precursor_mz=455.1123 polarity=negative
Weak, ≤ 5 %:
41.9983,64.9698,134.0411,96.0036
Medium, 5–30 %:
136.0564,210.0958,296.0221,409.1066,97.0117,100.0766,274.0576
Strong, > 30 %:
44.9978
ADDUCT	[M+HCOO]-
CANDIDATE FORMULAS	C13H23ClN6O5S (+0.4 ppm), C17H24ClFO8 (-0.7 ppm), C17H17F3N6OS (+1.1 ppm), C19H23FN2O3S2 (+1.7 ppm), C14H23F5N2O2S2 (+4.8 ppm); 108 CHNOPSFCl formulas within 5 ppm
FORMULA	C19H23FN2O3S2
FRAGMENTS	409.1066 C19H22FN2O3S2-, 296.0221 C13H11FNO2S2-, 274.0576 C11H16NO3S2-, 210.0958 C11H16NOS-, 136.0564 C8H7FN-, 100.0766 C5H10NO-, 97.0117 C5H5S-, 41.9983 CNO-
DIAGNOSTIC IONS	41.9983 = cyanate
GROUPS	amide; aniline nitrogen; sulfonamide; benzene ring; thiophene; aryl fluoride
SMILES	CC(C)(C)C(=O)NCCc1ccc(S(=O)(=O)N2CCc3cc(F)ccc32)s1
INSTRUMENT	Orbitrap ID-X, MSn scans merged into one pseudo-MS2
COLLISION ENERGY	merged NCE 15/20/40/60
